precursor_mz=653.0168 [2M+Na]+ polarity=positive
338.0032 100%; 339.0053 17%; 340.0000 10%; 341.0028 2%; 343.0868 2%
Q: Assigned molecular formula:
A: C14H9N3O2S2
Q: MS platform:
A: Bruker timsTOF Pro 2
Q: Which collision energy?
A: 20 eV
Q: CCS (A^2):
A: 240.0
